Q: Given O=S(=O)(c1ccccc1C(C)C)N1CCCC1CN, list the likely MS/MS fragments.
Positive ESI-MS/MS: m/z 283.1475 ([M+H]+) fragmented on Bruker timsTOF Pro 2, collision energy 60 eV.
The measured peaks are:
major (>30%): [91.055; 147.027]
moderate (5-30%): [70.066; 77.040; 82.066; 84.082; 103.055; 104.062; 109.011; 131.050; 135.027]
minor (<5%): [115.055]
